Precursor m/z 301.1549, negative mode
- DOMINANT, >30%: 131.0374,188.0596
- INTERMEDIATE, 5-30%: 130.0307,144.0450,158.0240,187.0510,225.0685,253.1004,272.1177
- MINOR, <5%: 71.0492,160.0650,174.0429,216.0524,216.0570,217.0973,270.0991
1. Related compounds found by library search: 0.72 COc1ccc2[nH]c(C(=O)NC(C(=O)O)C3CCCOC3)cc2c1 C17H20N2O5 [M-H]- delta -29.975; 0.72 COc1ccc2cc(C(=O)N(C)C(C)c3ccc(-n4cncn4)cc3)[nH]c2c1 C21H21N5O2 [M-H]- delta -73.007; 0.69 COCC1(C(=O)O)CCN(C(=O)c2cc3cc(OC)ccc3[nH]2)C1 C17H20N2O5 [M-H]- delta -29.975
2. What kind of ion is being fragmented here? [M-H]-
3. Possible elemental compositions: C17H22N2O3 (-2.9 ppm), C8H24FN6O3P (-3.2 ppm), C12H25F3N2OS (-5.9 ppm), C13H26N4S2 (+7.6 ppm), C15H27O4P (-8.3 ppm); 21 CHNOPSFCl formulas within 10 ppm
4. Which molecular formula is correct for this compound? C17H22N2O3
5. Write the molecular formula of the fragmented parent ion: C17H21N2O3-
6. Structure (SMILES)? CCOc1ccc2cc(C(=O)N3CC(O)C(CC)C3)[nH]c2c1
7. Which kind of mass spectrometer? Bruker timsTOF Pro 2
8. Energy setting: 40 eV
9. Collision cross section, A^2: 187.8
